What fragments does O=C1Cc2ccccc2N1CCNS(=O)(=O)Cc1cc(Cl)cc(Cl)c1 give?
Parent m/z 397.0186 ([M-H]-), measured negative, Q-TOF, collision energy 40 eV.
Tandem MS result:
over 30%:
132.045 [C8H6NO-] / 175.088 [C10H11N2O-] / 237.950 [C7H6Cl2NO2S-]
5 to 30%:
144.045 [C9H6NO-] / 145.052 / 221.931 [C7H4Cl2O2S-]
up to 5%:
78.973 / 131.037
